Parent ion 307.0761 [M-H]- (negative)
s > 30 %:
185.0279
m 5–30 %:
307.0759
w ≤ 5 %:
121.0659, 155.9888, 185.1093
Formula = C14H16N2O4S
Smiles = CCOc1ccc(S(=O)(=O)Nc2nocc2C2CC2)cc1
Instrument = Bruker timsTOF Pro 2
Collision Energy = 20 eV
Ccs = 175.8
